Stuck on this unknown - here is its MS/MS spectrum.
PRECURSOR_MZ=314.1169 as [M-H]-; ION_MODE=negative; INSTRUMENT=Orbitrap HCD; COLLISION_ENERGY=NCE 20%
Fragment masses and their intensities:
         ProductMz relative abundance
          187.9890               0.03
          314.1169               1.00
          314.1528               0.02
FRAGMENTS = 187.9890 C5H4N2O4S-
FORMULA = C13H21N3O4S
GROUPS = ester, methoxy, sulfonamide, pyrazole
SMILES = CCN(C1CCCCC1)S(=O)(=O)c1cc(C(=O)OC)n[nH]1
